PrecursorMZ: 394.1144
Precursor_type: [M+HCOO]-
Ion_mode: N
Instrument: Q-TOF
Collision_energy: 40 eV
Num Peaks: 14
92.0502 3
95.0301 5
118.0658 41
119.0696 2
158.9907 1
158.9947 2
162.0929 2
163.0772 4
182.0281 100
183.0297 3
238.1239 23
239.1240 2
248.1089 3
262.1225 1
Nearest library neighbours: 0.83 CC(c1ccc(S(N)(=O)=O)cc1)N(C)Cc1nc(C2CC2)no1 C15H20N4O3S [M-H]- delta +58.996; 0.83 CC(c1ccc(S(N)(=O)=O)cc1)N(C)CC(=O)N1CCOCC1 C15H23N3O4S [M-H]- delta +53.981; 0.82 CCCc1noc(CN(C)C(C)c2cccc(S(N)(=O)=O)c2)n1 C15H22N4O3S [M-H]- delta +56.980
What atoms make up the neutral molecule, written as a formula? C18H20FNO3S
Compound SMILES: Cc1cccc(CCC(=O)NCCS(=O)(=O)c2ccccc2F)c1
